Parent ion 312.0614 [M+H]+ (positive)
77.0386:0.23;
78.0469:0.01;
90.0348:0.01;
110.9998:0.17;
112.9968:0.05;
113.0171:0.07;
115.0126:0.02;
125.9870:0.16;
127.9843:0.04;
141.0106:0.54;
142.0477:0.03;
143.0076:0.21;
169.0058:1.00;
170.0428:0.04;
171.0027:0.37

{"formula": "C12H13ClF3NO3", "fragments": "170.0428 C5H7F3NO2+; 141.0106 C7H6ClO+; 125.9870 C6H3ClO+; 110.9998 C6H4Cl+; 77.0386 C6H5+", "diagnostic_ions": "77.0386 = phenyl", "smiles": "COc1cc(C(=O)N(C)CC(O)C(F)(F)F)ccc1Cl", "name": "4-chloro-3-methoxy-N-methyl-N-(3,3,3-trifluoro-2-hydroxypropyl)benzamide", "instrument": "Bruker timsTOF Pro 2", "collision_energy": "40 eV", "ccs": "163.1"}
